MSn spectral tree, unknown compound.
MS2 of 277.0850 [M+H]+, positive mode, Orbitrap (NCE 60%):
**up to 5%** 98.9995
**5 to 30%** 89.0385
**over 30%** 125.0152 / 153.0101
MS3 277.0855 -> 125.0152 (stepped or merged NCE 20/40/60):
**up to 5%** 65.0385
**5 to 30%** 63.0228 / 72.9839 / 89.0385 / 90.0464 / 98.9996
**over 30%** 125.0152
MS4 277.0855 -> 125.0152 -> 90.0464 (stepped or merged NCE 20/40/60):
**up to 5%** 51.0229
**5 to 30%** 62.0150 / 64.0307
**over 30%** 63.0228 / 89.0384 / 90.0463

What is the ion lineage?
C13H14ClN4O+ -(C6H8N4O)-> C7H6Cl+ -(Cl)-> C7H6+
Molecular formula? C13H13ClN4O
Q: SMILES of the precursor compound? Cc1cccc(C(=O)N2CCn3cnnc3C2)c1Cl
